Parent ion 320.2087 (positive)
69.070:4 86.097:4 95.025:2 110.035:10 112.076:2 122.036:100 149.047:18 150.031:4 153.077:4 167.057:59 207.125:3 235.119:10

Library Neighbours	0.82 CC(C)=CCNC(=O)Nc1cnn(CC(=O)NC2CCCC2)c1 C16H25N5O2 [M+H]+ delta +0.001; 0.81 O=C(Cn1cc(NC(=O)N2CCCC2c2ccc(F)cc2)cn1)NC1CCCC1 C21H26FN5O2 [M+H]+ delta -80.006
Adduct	[M+H]+
Formula	C16H25N5O2
Smiles	CN(C(=O)Nc1cnn(CC(=O)NC2CCCC2)c1)C1CCC1
Name	2-(4-{[cyclobutyl(methyl)carbamoyl]amino}-1H-pyrazol-1-yl)-N-cyclopentylacetamide
Instrument	Bruker timsTOF Pro 2
Collision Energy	40 eV
Ccs	189.9
